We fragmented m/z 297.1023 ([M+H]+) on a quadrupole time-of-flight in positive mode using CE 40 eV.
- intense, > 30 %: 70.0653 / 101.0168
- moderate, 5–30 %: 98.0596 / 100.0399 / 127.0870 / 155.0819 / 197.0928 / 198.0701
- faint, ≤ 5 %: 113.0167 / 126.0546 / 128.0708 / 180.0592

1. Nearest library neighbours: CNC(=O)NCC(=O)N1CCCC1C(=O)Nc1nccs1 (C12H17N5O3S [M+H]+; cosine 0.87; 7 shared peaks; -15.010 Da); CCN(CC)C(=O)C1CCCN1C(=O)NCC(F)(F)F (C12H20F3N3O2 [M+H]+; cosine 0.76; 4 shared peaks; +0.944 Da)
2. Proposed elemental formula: C12H16N4O3S
3. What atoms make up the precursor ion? C12H17N4O3S+
4. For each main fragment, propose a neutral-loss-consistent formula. 198.0701 C8H12N3OS+, 101.0168 C3H5N2S+, 70.0653 C4H8N+
5. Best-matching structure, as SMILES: CC(=O)NCC(=O)N1CCCC1C(=O)Nc1nccs1
